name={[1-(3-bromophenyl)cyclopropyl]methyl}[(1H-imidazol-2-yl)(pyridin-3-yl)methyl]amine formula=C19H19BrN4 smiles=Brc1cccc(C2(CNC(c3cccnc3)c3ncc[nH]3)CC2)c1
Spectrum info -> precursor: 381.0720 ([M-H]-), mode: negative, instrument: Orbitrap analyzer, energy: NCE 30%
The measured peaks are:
mz[67.0296] = 38 [C3H3N2-]; mz[78.9183] = 891 [Br-]; mz[157.0639] = 1000 [C9H7N3-];
mz[158.0717] = 297 [C9H8N3-]; mz[185.0826] = 583 [C10H9N4-]; mz[302.0293] = 30 [C14H13BrN3-];
mz[381.0719] = 344 [C19H18BrN4-]
